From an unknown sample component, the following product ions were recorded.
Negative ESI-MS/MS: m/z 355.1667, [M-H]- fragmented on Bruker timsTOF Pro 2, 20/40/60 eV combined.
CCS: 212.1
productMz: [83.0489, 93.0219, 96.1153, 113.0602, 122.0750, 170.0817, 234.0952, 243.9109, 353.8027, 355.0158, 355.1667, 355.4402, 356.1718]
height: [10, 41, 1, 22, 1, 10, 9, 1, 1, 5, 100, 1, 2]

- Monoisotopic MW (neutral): 356.1736
- State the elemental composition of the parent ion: C20H23N2O4-
- Give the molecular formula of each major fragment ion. 170.0817 C8H12NO3-; 113.0602 C6H9O2-; 93.0219 C5H3NO-; 83.0489 C5H7O-
- Which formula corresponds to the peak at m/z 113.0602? C6H9O2-
- What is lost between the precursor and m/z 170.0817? C12H11NO
- What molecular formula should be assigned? C20H24N2O4
- Unsaturation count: 10
- What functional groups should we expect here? amide; alcohol; benzene ring; pyridine
- Identify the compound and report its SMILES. c1ccccc1COc1cc(C(=O)NCC2(CO)CCOCC2)ccn1
